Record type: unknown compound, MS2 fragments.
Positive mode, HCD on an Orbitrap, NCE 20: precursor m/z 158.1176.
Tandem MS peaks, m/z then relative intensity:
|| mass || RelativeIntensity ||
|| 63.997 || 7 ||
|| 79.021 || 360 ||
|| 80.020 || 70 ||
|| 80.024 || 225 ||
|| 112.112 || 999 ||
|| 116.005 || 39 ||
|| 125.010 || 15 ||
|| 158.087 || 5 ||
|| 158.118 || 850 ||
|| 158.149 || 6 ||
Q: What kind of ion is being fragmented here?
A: [M+H]+
Q: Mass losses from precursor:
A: CH2O2 (formic acid (or H2O + CO)) to 112.112
Q: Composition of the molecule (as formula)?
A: C8H15NO2
Q: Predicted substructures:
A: carboxylic acid; secondary amine; piperidine
Q: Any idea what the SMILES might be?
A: CC1(C)CCCNC1C(=O)O
Q: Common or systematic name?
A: 3,3-dimethylpiperidine-2-carboxylic Acid
